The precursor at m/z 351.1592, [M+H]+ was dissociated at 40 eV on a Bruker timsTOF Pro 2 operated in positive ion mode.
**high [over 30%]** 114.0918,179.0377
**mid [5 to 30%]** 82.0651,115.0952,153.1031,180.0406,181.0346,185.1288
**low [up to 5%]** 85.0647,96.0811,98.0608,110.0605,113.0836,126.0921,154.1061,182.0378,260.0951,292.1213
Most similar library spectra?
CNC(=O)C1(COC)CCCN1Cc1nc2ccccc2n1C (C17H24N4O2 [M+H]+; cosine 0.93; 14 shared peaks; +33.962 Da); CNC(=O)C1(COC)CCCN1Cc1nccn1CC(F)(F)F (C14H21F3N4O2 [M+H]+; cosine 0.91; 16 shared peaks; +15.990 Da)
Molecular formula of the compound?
C17H23ClN4O2
Determine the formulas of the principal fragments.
185.1288 C9H17N2O2+, 179.0377 C9H8ClN2+, 153.1031 C8H13N2O+, 114.0918 C6H12NO+, 82.0651 C5H8N+
Detected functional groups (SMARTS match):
amide; methoxy; tertiary amine; benzene ring; pyrrolidine; imidazole; aryl chloride
Can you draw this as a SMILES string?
CNC(=O)C1(COC)CCCN1Cc1nc2ccc(Cl)cc2n1C
